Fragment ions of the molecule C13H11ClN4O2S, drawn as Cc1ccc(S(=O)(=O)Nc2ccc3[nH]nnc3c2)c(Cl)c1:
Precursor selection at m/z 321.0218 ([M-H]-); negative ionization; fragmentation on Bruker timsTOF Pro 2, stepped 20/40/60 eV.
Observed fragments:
BIG PEAKS [30-100%] at m/z 188.978 [C7H6ClO2S-] 321.023 [C13H10ClN4O2S-].
MID-SIZE PEAKS [5-30%] at m/z 125.016 [C7H6Cl-] 285.046 [C13H9N4O2S-] 292.008.
SMALL PEAKS [0-5%] at m/z 192.067 221.082 256.032.
Ion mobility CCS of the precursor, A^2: 170.1
